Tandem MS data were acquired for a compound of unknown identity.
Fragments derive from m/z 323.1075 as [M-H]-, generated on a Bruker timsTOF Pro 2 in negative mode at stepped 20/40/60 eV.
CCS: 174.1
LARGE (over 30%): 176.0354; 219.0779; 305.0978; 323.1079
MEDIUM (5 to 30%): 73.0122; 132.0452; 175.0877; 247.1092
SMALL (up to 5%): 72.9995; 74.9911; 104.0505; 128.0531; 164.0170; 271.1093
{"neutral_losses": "H2O (water) to 305.0978", "formula": "C15H20N2O4S", "smiles": "CC1CN(C(=O)NCc2cccc(C(=O)O)c2)CCS(=O)C1", "name": "3-{[(6-methyl-1-oxo-1lambda4,4-thiazepane-4-carbonyl)amino]methyl}benzoic acid"}
